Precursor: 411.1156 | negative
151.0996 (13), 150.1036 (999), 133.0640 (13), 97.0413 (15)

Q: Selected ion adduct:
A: [M+Cl]-
Q: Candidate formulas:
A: C19H22ClFN4O (-1.1 ppm), C10H29N6O3PS2 (-4.8 ppm), C17H21FN6OS (-5.2 ppm); 108 CHNOPSFCl formulas within 10 ppm
Q: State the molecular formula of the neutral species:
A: C19H22ClFN4O
Q: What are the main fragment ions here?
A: 150.1036 C8H12N3-
Q: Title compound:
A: N-{[1-(2-chloro-4-fluorophenyl)cyclopropyl]methyl}-3-(1H-imidazol-2-yl)piperidine-1-carboxamide
Q: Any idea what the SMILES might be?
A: O=C(NCC1(c2ccc(F)cc2Cl)CC1)N1CCCC(c2ncc[nH]2)C1
Q: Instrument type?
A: Bruker timsTOF Pro 2
Q: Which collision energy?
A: 40 eV
Q: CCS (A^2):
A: 189.7
